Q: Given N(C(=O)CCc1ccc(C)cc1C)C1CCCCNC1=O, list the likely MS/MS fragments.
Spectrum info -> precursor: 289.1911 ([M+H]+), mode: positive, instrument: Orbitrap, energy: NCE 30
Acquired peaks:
LOW (up to 5%): 112.0753	133.1007	160.1117	169.0968
MID (5 to 30%): 119.0851
HIGH (over 30%): 84.0804	129.1017
